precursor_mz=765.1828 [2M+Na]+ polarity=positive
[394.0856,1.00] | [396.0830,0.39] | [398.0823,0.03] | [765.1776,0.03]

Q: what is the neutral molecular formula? C17H22ClNO4S
MS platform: Bruker timsTOF Pro 2
CE: 20 eV
Collision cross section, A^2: 267.9
